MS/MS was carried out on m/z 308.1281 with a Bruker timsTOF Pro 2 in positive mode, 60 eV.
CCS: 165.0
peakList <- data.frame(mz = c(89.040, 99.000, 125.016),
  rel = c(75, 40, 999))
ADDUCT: [M+H]+
FORMULA: C14H18ClN5O
FRAGMENTS: 125.016 C7H6Cl+; 89.040 C7H5+
GROUPS: amide; benzene ring; aryl chloride
SMILES: CC(Cc1ccccc1Cl)C(=O)NC(C)(C)c1nn[nH]n1
NAME: 3-(2-chlorophenyl)-2-methyl-N-[2-(1H-1,2,3,4-tetrazol-5-yl)propan-2-yl]propanamide
